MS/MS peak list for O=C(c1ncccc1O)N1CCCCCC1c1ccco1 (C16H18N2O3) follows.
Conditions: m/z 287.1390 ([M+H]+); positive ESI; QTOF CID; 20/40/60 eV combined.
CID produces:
77.0388 18
79.0547 22
81.0339 56
84.0812 67
91.0550 16
94.0293 100
107.0498 12
121.1017 14
122.0246 43
131.0865 10
139.0512 23
149.0969 82
151.0509 20
166.1233 16
205.0980 85
287.1397 26
CCS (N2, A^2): 161.1
